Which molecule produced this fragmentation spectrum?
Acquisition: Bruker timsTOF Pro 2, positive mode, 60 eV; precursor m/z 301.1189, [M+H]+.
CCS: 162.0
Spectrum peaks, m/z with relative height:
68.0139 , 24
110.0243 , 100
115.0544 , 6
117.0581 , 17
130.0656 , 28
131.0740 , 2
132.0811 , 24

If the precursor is [M+H]+, then M = 301.1189 - 1.0073 = 300.1116 Da.
The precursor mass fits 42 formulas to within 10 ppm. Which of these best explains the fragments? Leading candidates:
C9H16N8O2S -0.2 ppm, 100%
C13H17FN2O5 -1.8 ppm, 100%
C16H16N2O4 +2.1 ppm, 100%
C11H17ClN6O2 +4.9 ppm, 100%
Result: C16H16N2O4 (+2.1 ppm, RDBE 10). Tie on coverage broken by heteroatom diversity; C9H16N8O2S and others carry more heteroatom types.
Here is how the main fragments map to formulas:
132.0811 C9H10N+, loss of C7H7NO4
130.0656 C9H8N+, loss of C7H9NO4
117.0581 C8H7N+, loss of C8H10NO4
110.0243 C5H4NO2+, loss of C11H13NO2
68.0139 C3H2NO+, loss of C13H15NO3
Here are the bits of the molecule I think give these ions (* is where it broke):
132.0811 *C1CCN(*)c2ccccc21
130.0656 *C1CCN(*)c2ccccc21
110.0243 *C(=O)c1ncoc1C
68.0139 *c1ncoc1*
Result: 2-[1-(5-methyl-1,3-oxazole-4-carbonyl)-1,2,3,4-tetrahydroquinolin-4-yl]acetic acid | C16H16N2O4 | Cc1ocnc1C(=O)N1CCC(CC(=O)O)c2ccccc21
